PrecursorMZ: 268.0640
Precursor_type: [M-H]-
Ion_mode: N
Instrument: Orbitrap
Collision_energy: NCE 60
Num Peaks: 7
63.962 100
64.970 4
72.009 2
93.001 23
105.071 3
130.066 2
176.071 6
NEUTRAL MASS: 269.0722
PRECURSOR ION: C12H14NO4S-
FRAGMENTS: 176.071 C10H10NO2-, 105.071 C8H9-, 93.001 C2H5O2S-, 64.970 HO2S-, 63.962 O2S-
FORMULA: C12H15NO4S
RDBE: 6
GROUPS: carboxylic acid, sulfonamide, benzene ring
SMILES: CCS(=O)(=O)N1Cc2ccccc2CC1C(=O)O
